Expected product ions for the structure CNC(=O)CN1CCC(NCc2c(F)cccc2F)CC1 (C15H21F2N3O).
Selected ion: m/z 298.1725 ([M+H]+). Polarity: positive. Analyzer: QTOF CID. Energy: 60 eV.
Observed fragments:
80.050=7
81.058=5
82.066=4
84.081=22
94.066=7
96.081=100
101.019=4
101.071=5
124.076=7
127.036=68
CCS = 164.8
